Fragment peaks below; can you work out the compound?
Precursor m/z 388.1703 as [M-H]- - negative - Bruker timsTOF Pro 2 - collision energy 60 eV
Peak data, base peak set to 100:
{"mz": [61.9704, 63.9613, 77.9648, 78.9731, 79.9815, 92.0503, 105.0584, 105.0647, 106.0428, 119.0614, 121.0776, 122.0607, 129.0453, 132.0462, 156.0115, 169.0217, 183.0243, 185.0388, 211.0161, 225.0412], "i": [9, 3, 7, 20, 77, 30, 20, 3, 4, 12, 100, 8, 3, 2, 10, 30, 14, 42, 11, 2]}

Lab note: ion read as [M-H]-, so M = 388.1703 + 1.0073 = 389.1776 Da.
The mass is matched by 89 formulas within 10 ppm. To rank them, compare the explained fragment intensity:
C20H27N3O3S +0.7 ppm, 96%
C17H28FN3O4S -2.3 ppm, 92%
C14H28N7O2PS +3.3 ppm, 92%
Fragments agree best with C20H27N3O3S, which has 9 rings plus double bonds and a +0.7 ppm error.
Interpretation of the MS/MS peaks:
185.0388 C7H9N2O2S-, loss of C13H17NO
169.0217 C7H7NO2S-, loss of C13H19N2O
121.0776 C7H9N2-, loss of C13H17NO3S
92.0503 C6H6N-, loss of C14H20N2O3S
79.9815 H2NO2S-, loss of C20H24N2O
Which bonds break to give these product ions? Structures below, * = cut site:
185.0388 *NCc1cccc(S(N)(=O)=O)c1
169.0217 *Cc1cccc(S(N)(=O)=O)c1
79.9815 *S(N)(=O)=O
So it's C(c1ccccc1)C(CNC(=O)NCc1cccc(S(N)(=O)=O)c1)C(C)C, which fits C20H27N3O3S.
